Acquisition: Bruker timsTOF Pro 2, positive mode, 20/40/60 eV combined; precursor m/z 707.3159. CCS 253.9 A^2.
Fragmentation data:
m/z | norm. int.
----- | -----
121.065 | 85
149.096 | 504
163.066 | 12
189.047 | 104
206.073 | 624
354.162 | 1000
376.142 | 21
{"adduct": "[2M+H]+", "neutral_mass": "353.1540", "fragments": "354.162 C20H21FN3O2+, 206.073 C10H9FN3O+, 149.096 C10H13O+, 121.065 C8H9O+", "formula": "C20H20FN3O2", "rdbe": "12", "groups": "amide, benzene ring, pyrazole, aryl fluoride", "smiles": "CCOc1cccc(C(C)NC(=O)c2c[nH]nc2-c2ccccc2F)c1"}
